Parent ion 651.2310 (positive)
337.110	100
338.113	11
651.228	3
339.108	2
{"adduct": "[2M+Na]+", "formula": "C16H18N4OS", "rdbe": "10", "instrument": "Bruker timsTOF Pro 2", "collision_energy": "20 eV", "ccs": "263.2"}
